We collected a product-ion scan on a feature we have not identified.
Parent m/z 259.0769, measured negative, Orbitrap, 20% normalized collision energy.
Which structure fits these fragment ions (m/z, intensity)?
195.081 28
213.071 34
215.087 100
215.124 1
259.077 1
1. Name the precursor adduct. [M-H]-
2. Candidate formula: C15H13FO3
3. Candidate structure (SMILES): CC(O)(C(=O)O)c1ccc(-c2ccccc2)c(F)c1
